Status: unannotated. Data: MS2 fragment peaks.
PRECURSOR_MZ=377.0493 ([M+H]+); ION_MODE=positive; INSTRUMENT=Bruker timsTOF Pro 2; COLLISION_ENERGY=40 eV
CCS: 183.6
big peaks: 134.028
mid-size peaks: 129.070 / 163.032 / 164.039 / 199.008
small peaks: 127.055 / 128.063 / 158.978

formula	C15H18Cl2N2O3S
smiles	O=C(CN1CCCS1(=O)=O)N1CCCC1c1ccc(Cl)c(Cl)c1
name	2-{2-[2-(3,4-dichlorophenyl)pyrrolidin-1-yl]-2-oxoethyl}-1lambda6,2-thiazolidine-1,1-dione
